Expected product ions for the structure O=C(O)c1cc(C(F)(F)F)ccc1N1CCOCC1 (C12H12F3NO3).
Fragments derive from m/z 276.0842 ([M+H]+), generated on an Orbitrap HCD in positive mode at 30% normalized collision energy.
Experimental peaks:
strong (>30%): 212.0679 258.0733 276.0841
medium (5-30%): 73.0282 173.0207 200.0679 214.0472 228.0629 240.0629
weak (<5%): 192.0616
